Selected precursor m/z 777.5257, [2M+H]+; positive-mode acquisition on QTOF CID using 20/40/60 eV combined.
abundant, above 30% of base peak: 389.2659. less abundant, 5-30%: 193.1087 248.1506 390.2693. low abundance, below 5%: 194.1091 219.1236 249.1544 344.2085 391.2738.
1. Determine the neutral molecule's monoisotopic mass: 388.2587
2. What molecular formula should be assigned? C20H32N6O2
3. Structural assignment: CN(C)C(=O)c1ccc(N2CCN(CC(=O)N(C)C3CCCCC3)CC2)nn1
